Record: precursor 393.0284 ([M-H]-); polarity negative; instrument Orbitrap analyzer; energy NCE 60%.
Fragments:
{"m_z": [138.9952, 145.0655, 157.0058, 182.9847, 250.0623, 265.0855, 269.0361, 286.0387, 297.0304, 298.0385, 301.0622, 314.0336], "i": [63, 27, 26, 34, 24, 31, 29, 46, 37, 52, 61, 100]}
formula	C19H16Cl2O5
smiles	CC=C(C)c1c(Cl)c(O)c(C)c2c1Oc1cc(O)c(Cl)c(C)c1C(=O)O2
name	Ustin II
